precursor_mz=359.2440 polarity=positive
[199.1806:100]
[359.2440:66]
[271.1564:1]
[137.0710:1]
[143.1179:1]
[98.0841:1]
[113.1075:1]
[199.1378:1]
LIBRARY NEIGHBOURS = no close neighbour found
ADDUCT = [M+H]+
FORMULA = C20H30N4O2
FRAGMENTS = 199.1806 C11H23N2O+
SMILES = Cc1ccc(-c2noc(CN3CCN(CC(O)C(C)(C)C)CC3)n2)cc1
NAME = 3,3-dimethyl-1-(4-{[3-(4-methylphenyl)-1,2,4-oxadiazol-5-yl]methyl}piperazin-1-yl)butan-2-ol
INSTRUMENT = Orbitrap ID-X
COLLISION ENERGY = NCE 20%
